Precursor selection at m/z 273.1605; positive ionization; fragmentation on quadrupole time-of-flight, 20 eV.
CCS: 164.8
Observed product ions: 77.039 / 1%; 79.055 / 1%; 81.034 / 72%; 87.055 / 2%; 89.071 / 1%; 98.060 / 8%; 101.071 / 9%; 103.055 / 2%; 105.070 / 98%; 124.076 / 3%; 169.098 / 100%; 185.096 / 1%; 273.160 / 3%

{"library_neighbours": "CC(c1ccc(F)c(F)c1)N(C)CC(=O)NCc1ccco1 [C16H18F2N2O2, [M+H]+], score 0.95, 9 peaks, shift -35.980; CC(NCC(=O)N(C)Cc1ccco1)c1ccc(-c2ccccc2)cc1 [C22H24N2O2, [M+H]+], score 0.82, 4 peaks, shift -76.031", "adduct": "[M+H]+", "formula": "C16H20N2O2", "precursor_ion": "C16H21N2O2+", "groups": "amide; tertiary amine; benzene ring; furan", "smiles": "CC(c1ccccc1)N(C)CC(=O)NCc1ccco1"}
